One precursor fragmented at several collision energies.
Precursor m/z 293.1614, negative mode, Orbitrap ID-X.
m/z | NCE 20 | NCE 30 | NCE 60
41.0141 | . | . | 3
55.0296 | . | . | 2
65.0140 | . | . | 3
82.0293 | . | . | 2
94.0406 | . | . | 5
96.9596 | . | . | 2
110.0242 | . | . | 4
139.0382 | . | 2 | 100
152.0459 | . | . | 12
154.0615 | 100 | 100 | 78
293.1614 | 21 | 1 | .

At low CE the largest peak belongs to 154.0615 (C6H8N3O2-); by high CE, 139.0382 (C5H5N3O2-) is largest.
{"adduct": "[M-H]-", "fragments": "154.0615 C6H8N3O2-; 152.0459 C6H6N3O2-; 139.0382 C5H5N3O2-", "formula": "C14H22N4O3", "smiles": "COC(=O)c1cc(NC(=O)NCC2(C(C)C)CC2)n(C)n1"}
